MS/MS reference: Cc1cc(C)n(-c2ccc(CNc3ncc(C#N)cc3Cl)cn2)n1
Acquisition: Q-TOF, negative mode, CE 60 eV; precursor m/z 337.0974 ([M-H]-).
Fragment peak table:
- Low abundance, 0-5%: 65.0132, 193.0506
- Less abundant, 5-30%: 89.0140 [C5HN2-], 244.0627
- Abundant, 30-100%: 95.0622 [C5H7N2-], 116.0259 [C6H2N3-]
